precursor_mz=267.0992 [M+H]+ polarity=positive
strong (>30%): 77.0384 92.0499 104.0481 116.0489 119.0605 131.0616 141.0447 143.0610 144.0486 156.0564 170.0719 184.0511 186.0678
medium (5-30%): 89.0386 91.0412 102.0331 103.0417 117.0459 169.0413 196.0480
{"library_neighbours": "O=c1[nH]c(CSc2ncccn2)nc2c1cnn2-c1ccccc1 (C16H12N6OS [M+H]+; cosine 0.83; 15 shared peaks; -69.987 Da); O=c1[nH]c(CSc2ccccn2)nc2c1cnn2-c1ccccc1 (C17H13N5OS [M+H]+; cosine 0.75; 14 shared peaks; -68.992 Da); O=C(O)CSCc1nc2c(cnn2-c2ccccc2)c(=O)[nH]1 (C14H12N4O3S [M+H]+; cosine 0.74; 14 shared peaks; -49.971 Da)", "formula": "C13H10N6O", "smiles": "C(#N)CCn1nnc2c(cnn2-c2ccccc2)c1=O", "instrument": "Bruker timsTOF Pro 2", "collision_energy": "40 eV", "ccs": "161.0"}
